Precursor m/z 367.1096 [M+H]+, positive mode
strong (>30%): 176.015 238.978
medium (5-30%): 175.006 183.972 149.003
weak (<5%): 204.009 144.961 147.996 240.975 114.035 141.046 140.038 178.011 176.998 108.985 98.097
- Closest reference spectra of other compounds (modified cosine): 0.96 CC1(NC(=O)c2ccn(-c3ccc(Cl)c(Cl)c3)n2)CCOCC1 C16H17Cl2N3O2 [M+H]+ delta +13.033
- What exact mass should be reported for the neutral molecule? 366.1014
- Candidate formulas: C12H17ClF2N6O3 (+1.2 ppm), C17H20Cl2N4O (+2.5 ppm), C10H21F2N2O8P (+5.4 ppm), C10H16ClF5N6O (+7.9 ppm), C16H17F2N4O2P (-9.3 ppm); 137 CHNOPSFCl formulas within 10 ppm
- State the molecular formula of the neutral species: C17H20Cl2N4O
- Which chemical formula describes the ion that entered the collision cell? C17H21Cl2N4O+
- Total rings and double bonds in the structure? 9
- Proposed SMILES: CN(C)CC1CCN(C(=O)c2ccn(-c3ccc(Cl)c(Cl)c3)n2)C1
- MS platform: Bruker timsTOF Pro 2
- CE: 60 eV
- CCS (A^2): 187.9
